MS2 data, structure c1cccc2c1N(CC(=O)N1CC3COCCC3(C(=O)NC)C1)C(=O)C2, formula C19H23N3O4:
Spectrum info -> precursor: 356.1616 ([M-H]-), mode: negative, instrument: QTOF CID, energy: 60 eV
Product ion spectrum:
116.051 489
131.037 44
132.046 54
144.046 999
146.061 40
CCS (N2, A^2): 180.8
